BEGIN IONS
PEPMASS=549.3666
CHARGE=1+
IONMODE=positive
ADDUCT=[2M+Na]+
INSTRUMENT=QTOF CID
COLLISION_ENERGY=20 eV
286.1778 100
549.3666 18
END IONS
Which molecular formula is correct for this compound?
C16H25NO2
Ion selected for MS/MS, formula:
C32H50N2NaO4+
From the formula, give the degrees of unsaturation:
5
